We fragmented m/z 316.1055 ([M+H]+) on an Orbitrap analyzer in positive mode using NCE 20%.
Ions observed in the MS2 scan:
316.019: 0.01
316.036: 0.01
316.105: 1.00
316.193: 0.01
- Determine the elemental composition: C17H12F3N3
